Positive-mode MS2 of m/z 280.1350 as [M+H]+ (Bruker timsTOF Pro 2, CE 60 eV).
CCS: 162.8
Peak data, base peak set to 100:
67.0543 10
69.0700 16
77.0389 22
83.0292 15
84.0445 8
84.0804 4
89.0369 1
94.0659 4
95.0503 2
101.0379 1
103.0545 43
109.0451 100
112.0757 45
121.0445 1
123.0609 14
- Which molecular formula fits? C15H18FNO3
- Putative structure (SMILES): O=C(CCc1ccc(F)cc1)NC1CCC(C(=O)O)C1
